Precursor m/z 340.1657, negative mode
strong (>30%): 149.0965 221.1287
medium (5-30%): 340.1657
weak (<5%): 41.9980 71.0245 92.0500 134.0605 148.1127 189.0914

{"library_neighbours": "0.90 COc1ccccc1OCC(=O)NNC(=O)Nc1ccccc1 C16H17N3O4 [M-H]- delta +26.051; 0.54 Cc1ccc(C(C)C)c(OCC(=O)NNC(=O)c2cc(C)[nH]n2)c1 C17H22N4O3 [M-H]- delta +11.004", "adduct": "[M-H]-", "candidate_formulas": "C13H24N7O2P (+0.2 ppm), C9H21F2N9O3 (-1.7 ppm), C19H23N3O3 (-2.8 ppm); 19 CHNOPSFCl formulas within 5 ppm", "formula": "C19H23N3O3", "smiles": "Cc1ccc(C(C)C)c(OCC(=O)NNC(=O)Nc2ccccc2)c1", "instrument": "Orbitrap ID-X", "collision_energy": "merged NCE 20/30/60"}
